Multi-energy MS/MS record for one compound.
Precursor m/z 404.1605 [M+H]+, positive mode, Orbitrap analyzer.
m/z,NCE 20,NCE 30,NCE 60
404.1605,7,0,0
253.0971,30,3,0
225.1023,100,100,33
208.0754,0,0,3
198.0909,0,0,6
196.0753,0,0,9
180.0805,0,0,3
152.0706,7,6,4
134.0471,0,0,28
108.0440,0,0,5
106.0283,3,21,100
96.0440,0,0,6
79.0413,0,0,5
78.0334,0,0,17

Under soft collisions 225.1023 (C14H13N2O+) leads; under hard collisions 106.0283 (C6H4NO+) leads.
fragments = 253.0971 C15H13N2O2+, 225.1023 C14H13N2O+, 134.0471 C7H6N2O+, 106.0283 C6H4NO+, 78.0334 C5H4N+
formula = C23H21N3O4
smiles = O1CCOc2cc(NC(=O)C(Cc3ccccc3)NC(=O)c3cccnc3)ccc21
